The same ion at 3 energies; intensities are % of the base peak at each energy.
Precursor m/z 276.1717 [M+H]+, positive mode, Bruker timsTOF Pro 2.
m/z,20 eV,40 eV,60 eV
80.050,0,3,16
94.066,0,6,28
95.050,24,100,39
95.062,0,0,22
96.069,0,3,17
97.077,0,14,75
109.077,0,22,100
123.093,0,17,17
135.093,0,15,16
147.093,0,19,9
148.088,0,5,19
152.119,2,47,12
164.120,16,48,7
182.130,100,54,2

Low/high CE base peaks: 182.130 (C9H16N3O+) / 109.077 (C6H9N2+).
Which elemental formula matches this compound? C15H21N3O2. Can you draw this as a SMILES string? Cc1nn(C)cc1C1OCCC1NC(=O)C=C1CCC1. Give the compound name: 2-cyclobutylidene-N-[(2R,3S)-2-(1,3-dimethyl-1H-pyrazol-4-yl)oxolan-3-yl]acetamide.
